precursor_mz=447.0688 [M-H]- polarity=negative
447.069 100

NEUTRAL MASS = 448.0776
FORMULA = C21H16N6O2S2
INSTRUMENT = Orbitrap ID-X
COLLISION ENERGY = NCE 20%
